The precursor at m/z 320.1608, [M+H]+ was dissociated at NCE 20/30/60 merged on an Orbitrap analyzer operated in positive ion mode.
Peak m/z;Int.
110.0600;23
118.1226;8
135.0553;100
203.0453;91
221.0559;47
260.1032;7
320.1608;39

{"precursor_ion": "C16H22N3O4+", "fragments": "260.1032 C13H14N3O3+; 203.0453 C10H7N2O3+; 135.0553 C7H7N2O+; 118.1226 C6H16NO+; 110.0600 C6H8NO+", "formula": "C16H21N3O4", "groups": "amide, phenol, pyridine, pyrimidine", "smiles": "Cc1ccn2c(=O)c(C(=O)NCCCOC(C)C)c(O)nc2c1"}
